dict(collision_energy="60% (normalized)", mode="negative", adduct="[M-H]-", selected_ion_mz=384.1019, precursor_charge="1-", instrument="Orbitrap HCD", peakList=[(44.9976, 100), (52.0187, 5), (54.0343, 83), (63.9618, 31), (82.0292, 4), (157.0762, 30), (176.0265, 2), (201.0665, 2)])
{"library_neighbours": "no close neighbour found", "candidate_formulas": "C16H23ClF3NO2S (+0.4 ppm), C19H19N3O4S (-1.2 ppm), C12H19N9O2S2 (-3.0 ppm), C11H19Cl2F2N9 (-4.4 ppm); 71 CHNOPSFCl formulas within 5 ppm", "formula": "C19H19N3O4S", "fragments": "63.9618 O2S-; 54.0343 C3H4N-; 52.0187 C3H2N-", "groups": "amide; sulfone; benzene ring; furan; pyrazole", "smiles": "Cn1nc(-c2ccccc2)cc1C(=O)N1CC(S(=O)(=O)Cc2ccco2)C1"}
